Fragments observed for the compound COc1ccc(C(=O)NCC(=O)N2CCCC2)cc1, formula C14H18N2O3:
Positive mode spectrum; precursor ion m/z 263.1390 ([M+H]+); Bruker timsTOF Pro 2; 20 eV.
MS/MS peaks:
72.0814 (0.13) C4H10N+
135.0445 (1.00) C8H7O2+
164.0715 (0.03) C9H10NO2+
192.0661 (0.18) C10H10NO3+
245.1300 (0.02) C14H17N2O2+
